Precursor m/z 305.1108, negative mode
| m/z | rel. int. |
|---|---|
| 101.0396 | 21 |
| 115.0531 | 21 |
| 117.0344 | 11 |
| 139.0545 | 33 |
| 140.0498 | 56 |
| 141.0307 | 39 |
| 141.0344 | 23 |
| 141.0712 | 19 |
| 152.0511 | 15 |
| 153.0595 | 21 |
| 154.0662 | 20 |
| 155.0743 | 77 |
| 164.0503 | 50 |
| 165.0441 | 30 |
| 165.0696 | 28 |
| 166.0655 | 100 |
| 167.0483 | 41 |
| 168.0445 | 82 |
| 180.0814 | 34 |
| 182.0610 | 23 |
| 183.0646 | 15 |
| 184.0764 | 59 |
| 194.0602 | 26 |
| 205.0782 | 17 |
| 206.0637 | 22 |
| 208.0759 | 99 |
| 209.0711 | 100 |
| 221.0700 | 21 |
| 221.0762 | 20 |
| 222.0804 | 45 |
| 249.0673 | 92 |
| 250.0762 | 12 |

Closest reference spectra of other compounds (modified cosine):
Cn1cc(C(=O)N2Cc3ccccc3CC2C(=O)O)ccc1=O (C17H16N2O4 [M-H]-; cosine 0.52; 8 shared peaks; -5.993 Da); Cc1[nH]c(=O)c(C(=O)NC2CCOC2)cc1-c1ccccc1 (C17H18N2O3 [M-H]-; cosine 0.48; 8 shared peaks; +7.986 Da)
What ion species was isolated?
[M-H]-
Mass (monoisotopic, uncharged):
306.1180
Formulas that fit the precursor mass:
C16H16F2N2O2 (+0.3 ppm), C11H17ClF2N6 (+3.1 ppm), C11H16F6N2O (+4.6 ppm), C9H19N6O4P (-8.0 ppm), C11H22F3O4P (-8.8 ppm); 43 CHNOPSFCl formulas within 10 ppm
Provide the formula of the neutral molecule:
C16H16F2N2O2
Annotate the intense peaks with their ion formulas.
221.0700 C14H9N2O-; 168.0445 C11H6NO-; 167.0483 C12H7O-; 166.0655 C12H8N-; 140.0498 C10H6N-
Mass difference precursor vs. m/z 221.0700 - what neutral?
C2H6F2O
Q: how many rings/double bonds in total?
9
Structure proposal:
Cc1[nH]c(=O)c(C(=O)N(C)CC(F)F)cc1-c1ccccc1
Instrument:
Bruker timsTOF Pro 2
Energy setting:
60 eV
Collision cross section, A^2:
172.5
